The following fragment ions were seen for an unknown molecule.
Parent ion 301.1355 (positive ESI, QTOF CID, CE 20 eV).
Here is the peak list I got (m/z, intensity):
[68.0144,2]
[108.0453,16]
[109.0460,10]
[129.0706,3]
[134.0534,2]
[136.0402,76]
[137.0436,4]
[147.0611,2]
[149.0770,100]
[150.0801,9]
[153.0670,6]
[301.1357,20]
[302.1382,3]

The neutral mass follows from [M+H]+ as 301.1355 - 1.0073 = 300.1282 Da.
Mass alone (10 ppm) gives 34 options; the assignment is C17H17FN2O2, error +2.7 ppm, RDBE 10.
Identify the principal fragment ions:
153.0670 C7H9N2O2+, loss of C10H9F
149.0770 C10H10F+, loss of C7H8N2O2
136.0402 C7H6NO2+, loss of C10H12FN
109.0460 C7H6F+, loss of C10H12N2O2; fluorobenzyl
It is 3-cyclopropyl-N-[(1r,3r)-3-(2-fluorophenyl)cyclobutyl]-1,2-oxazole-4-carboxamide, C17H17FN2O2; SMILES string O=C(NC1CC(c2ccccc2F)C1)c1conc1C1CC1.
Be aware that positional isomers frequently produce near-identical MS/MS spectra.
